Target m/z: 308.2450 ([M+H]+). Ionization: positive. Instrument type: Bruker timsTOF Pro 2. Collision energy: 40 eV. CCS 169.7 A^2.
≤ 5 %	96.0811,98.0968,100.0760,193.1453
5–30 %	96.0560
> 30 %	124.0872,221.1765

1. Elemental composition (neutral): C16H29N5O
2. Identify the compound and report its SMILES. CCn1nc(C)c(CN2CCCC(N3CCOCC3)CC2)n1
3. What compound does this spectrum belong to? 1-[(2-ethyl-5-methyl-2H-1,2,3-triazol-4-yl)methyl]-4-(morpholin-4-yl)azepane
